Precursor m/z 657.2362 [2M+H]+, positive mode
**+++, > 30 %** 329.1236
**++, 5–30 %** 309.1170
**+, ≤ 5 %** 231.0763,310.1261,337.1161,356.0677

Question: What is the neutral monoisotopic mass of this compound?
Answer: 328.1147
Question: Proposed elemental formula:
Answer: C14H15F3N4O2
Question: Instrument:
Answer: Bruker timsTOF Pro 2
Question: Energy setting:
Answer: 40 eV
Question: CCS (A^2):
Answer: 228.2
